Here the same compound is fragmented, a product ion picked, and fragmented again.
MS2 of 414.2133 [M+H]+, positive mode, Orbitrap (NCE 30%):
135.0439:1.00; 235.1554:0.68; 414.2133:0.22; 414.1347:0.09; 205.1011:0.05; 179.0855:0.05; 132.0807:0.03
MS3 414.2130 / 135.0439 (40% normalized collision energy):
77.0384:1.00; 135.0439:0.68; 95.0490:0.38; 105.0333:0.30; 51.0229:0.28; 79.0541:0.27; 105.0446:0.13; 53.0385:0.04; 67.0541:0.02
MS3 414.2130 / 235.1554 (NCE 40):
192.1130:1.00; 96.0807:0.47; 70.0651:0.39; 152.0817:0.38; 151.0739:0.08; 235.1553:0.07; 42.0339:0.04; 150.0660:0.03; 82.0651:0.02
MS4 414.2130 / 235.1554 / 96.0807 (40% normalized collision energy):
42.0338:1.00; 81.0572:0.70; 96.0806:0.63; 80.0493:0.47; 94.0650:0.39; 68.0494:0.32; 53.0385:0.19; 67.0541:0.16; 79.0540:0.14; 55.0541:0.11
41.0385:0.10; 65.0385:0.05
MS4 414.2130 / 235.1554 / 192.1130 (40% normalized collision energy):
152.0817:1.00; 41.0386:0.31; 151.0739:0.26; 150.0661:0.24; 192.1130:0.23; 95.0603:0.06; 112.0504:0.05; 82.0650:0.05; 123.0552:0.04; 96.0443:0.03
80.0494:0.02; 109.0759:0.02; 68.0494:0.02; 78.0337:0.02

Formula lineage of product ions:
C21H28N5O4+, minus C13H21N5O2 gives C8H7O2+
C21H28N5O4+, minus C9H9NO3 gives C12H19N4O+, minus C6H9N3O gives C6H10N+
C21H28N5O4+, minus C9H9NO3 gives C12H19N4O+, minus C2H5N gives C10H14N3O+
Question: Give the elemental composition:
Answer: C21H27N5O4
Question: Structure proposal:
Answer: Cn1nc(C2CCN(CC(=O)NCc3ccc4c(c3)OCO4)CC2)n(C2CC2)c1=O
